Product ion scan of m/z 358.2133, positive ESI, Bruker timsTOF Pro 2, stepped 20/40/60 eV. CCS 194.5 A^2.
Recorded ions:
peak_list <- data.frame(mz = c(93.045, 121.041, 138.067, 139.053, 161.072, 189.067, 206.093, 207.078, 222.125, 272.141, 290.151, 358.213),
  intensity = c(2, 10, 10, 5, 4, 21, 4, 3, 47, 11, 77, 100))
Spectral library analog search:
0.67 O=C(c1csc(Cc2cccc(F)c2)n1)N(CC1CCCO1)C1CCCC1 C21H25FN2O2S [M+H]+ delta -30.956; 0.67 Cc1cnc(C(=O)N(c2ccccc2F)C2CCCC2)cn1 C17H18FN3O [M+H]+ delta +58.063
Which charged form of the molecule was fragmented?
[M+H]+
Candidate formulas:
C13H27N9OS (+0.3 ppm), C20H27N3O3 (+2.2 ppm), C14H29F2N3O5 (-4.2 ppm), C15H33F2N3S2 (-6.6 ppm), C20H30ClF2N (+7.1 ppm); 41 CHNOPSFCl formulas within 10 ppm
So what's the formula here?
C20H27N3O3
Which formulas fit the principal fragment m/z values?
290.151 C15H20N3O3+; 272.141 C15H18N3O2+; 222.125 C11H16N3O2+; 189.067 C10H9N2O2+; 121.041 C6H5N2O+
SMILES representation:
N(CC1CCCO1)(C(=O)c1ccnc(NC(=O)C2CC2)c1)C1CCCC1
